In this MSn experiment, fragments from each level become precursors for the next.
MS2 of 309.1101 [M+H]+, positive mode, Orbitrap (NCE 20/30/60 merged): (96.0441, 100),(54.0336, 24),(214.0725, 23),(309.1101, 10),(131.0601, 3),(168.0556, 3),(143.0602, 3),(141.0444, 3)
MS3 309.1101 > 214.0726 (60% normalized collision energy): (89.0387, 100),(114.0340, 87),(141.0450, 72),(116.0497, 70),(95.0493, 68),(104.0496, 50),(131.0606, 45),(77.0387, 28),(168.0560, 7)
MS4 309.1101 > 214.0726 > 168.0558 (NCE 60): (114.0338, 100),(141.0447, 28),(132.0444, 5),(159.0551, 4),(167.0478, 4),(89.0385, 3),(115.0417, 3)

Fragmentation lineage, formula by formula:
C15H13N6O2+ -(C5H5NO)-> C10H8N5O+ -(H2N2O)-> C10H6N3+
Proposed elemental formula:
C15H12N6O2
Assigned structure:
Cc1cnc(Cn2cnc3c(nnn3-c3ccccc3)c2=O)o1
